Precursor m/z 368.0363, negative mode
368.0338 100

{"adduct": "[M-H]-", "candidate_formulas": "C19H13Cl2N3O (0.0 ppm), C10H14ClF5N3O2P (+0.9 ppm), C12H17FNO7PS (-3.1 ppm); 76 CHNOPSFCl formulas within 5 ppm", "formula": "C19H13Cl2N3O", "instrument": "Orbitrap ID-X", "collision_energy": "stepped or merged NCE 20/30/60"}
